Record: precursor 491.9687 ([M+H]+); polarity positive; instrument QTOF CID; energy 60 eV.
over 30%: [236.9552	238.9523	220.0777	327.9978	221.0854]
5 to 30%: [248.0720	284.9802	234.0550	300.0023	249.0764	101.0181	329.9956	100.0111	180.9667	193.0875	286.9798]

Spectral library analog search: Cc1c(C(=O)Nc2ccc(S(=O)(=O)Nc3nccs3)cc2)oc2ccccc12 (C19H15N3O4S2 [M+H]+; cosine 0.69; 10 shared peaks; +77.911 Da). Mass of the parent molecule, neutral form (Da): 490.9609. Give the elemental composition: C19H14BrN3O4S2. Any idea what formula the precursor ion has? C19H15BrN3O4S2+. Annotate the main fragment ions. 327.9978 C16H11BrNO2+; 248.0720 C16H10NO2+; 101.0181 C3H5N2S+; 100.0111 C3H4N2S+. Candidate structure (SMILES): Cc1c(C(=O)Nc2ccc(S(=O)(=O)Nc3nccs3)cc2)oc2ccc(Br)cc12.
